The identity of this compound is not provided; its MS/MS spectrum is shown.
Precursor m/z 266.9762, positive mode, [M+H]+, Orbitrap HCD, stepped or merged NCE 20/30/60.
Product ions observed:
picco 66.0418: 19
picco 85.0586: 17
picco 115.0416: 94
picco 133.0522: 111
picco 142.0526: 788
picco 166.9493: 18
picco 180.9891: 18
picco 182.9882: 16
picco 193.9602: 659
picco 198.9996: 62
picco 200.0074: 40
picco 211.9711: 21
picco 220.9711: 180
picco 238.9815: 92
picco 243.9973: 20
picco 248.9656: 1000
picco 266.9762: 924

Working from [M+H]+: M = 266.9762 - 1.0073 = 265.9689 Da.
Allowing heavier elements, C10H7BrN2O2 fits at -0.6 ppm (RDBE 8).
Here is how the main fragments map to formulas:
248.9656 C10H6BrN2O+, loss of water (H2O)
238.9815 C9H8BrN2O+, loss of carbon monoxide (CO)
220.9711 C9H6BrN2+, loss of formic acid (or H2O + CO) (CH2O2)
142.0526 C9H6N2+, loss of CH2BrO2
Pieces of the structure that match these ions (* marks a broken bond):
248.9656 *C(=O)c1cccc(-n2cc(Br)cn2)c1
220.9711 *c1cccc(-n2cc(Br)cn2)c1
142.0526 *c1cccc(-n2cc(*)cn2)c1
Taken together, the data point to O=C(O)c1cccc(-n2cc(Br)cn2)c1 (C10H7BrN2O2).
